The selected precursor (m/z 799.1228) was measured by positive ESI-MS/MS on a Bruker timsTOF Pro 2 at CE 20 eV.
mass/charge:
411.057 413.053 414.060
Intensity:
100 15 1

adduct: [2M+Na]+
neutral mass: 388.0664
formula: C17H16N4O3S2
